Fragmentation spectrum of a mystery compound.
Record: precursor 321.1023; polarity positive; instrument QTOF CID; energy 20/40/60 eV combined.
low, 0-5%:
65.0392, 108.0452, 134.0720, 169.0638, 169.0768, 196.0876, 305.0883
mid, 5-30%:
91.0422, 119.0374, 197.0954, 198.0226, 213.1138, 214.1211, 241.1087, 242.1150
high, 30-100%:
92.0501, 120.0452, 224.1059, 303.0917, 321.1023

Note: [M+H]+ assumed; M = 321.1023 - 1.0073 = 320.0950 Da.
At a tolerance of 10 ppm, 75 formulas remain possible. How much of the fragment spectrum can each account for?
C11H17FN4O4S -1.3 ppm, 99%
C14H16N4O3S +2.2 ppm, 99%
C12H21N2O4PS -2.9 ppm, 99%
C13H21ClN2O3S -3.5 ppm, 97%
C10H15F2N6O2P -3.7 ppm, 98%
Fragment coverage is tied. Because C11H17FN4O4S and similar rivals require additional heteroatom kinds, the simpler C14H16N4O3S is chosen (+2.2 ppm; RDBE 9).
Explained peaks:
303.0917 C14H15N4O2S+, loss of water (H2O)
242.1150 C13H14N4O+, loss of CH3O2S
241.1087 C13H13N4O+, loss of CH4O2S
213.1138 C12H13N4+, loss of C2H4O3S
198.0226 C8H8NO3S+, loss of C6H9N3
120.0452 C7H6NO+, loss of C7H11N3O2S
92.0501 C6H6N+, loss of C8H11N3O3S
91.0422 C6H5N+, loss of C8H12N3O3S
Spectrum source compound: CS(=O)(=O)Nc1cccc(C(=O)Nc2cc3n(n2)CCC3)c1, C14H16N4O3S.
